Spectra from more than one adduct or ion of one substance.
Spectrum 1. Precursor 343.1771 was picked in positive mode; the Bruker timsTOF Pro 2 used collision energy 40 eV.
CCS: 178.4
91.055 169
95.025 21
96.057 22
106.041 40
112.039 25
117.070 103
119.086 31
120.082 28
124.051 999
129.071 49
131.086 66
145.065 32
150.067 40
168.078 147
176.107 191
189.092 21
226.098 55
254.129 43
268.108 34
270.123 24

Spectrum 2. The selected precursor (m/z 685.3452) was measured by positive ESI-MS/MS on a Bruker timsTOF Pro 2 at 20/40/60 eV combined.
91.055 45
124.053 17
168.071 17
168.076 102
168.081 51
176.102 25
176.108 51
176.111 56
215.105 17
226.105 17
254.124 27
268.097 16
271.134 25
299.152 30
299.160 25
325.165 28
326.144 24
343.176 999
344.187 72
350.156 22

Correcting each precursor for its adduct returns 342.1698 from 343.1771 as [M+H]+; 342.1690 from 685.3452 as [2M+H]+.
1. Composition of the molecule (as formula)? C18H22N4O3
2. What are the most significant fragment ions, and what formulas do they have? from the [M+H]+ precursor, 176.107 C11H14NO+; 168.078 C7H10N3O2+; 124.051 C5H6N3O+; 117.070 C9H9+; 91.055 C7H7+
3. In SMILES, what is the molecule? CN1C(=O)CC(CNc2cncc(OCCO)n2)C1c1ccccc1
4. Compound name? (4S,5R)-4-({[6-(2-hydroxyethoxy)pyrazin-2-yl]amino}methyl)-1-methyl-5-phenylpyrrolidin-2-one
